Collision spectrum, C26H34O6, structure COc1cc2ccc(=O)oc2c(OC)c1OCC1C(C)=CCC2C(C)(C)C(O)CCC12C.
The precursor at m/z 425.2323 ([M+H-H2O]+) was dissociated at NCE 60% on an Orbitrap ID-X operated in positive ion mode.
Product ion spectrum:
55.0541	191 "C4H7+"
67.0540	405 "C5H7+"
81.0696	314 "C6H9+"
91.0540	208 "C7H7+"
93.0697	260 "C7H9+"
95.0853	999 "C7H11+"
105.0696	454 "C8H9+"
107.0489	197
107.0853	218 "C8H11+"
109.1009	564 "C8H13+"
119.0853	540 "C9H11+"
121.1011	231 "C9H13+"
133.1010	693 "C10H13+"
147.1168	199 "C11H15+"
162.0309	222 "C9H6O3+"
163.0388	123 "C9H7O3+"
190.0261	365 "C10H6O4+"
208.0370	233 "C10H8O5+"
209.0448	225 "C10H9O5+"
223.0604	341 "C11H11O5+"
